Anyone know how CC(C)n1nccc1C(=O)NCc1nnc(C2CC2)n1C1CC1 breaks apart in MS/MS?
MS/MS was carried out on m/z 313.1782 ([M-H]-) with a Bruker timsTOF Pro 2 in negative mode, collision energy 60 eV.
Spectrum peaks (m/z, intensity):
less abundant at m/z 66.034 81.046 82.066.
abundant at m/z 67.031.
Collision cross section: 181.0
